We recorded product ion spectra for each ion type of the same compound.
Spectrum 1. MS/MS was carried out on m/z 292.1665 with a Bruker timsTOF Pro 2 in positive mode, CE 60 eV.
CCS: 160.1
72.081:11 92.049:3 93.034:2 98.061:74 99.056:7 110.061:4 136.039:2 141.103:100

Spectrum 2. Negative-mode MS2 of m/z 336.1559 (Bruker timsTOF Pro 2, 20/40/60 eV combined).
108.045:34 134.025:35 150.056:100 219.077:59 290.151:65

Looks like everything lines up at 291.1592 from 292.1665 as [M+H]+, 291.1577 from 336.1559 as [M+HCOO]- neutral.
{"formula": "C15H21N3O3", "fragments": "from the [M+H]+ precursor, 141.103 C7H13N2O+, 110.061 C6H8NO+, 99.056 C4H7N2O+, 98.061 C5H8NO+, 72.081 C4H10N+", "smiles": "CC(=O)Nc1cccc(OCCNC(=O)N2CCCC2)c1", "name": "N-[2-(3-acetamidophenoxy)ethyl]pyrrolidine-1-carboxamide"}
